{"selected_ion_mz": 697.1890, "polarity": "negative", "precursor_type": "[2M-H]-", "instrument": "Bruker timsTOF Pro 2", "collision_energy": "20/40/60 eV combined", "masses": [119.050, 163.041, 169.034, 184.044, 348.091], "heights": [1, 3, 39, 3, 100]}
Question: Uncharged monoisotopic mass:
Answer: 349.0984
Question: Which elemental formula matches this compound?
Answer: C17H19NO5S
Question: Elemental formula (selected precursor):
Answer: C34H37N2O10S2-
Question: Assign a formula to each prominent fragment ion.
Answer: 348.091 C17H18NO5S-, 169.034 C8H9O2S-
Question: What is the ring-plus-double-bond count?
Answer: 9
Question: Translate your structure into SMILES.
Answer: c1cc(CC(NS(=O)(=O)c2ccccc2CC)C(=O)O)ccc1O
